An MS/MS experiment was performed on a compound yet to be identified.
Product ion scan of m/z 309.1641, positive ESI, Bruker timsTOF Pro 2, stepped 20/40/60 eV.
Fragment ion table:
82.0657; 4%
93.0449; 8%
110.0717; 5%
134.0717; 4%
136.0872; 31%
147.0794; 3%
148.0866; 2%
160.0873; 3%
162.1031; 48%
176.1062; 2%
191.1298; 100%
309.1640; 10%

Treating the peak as [M+H]+ leaves a neutral of 309.1641 - 1.0073 = 308.1568 Da.
Elemental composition C14H18F2N6 (+2.3 ppm, RDBE 8), picked from 27 formulas within 10 ppm.
Candidate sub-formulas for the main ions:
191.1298 C10H15N4+, loss of C4H4F2N2
162.1031 C9H12N3+, loss of C5H7F2N3
136.0872 C7H10N3+, loss of C7H9F2N3
134.0717 C7H8N3+, loss of C7H11F2N3
110.0717 C5H8N3+, loss of C9H11F2N3
93.0449 C5H5N2+, loss of C9H14F2N4
82.0657 C5H8N+, loss of C9H11F2N5
Structural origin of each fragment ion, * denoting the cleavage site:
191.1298 *CN1CCN(c2nccc(C)n2)CC1
162.1031 *CCN(CC*)c1nccc(C)n1
110.0717 *N(*)c1nccc(C)n1
93.0449 *c1nccc(C)n1
Correct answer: Cc1ccnc(N2CCN(Cc3nccn3C(F)F)CC2)n1 with formula C14H18F2N6
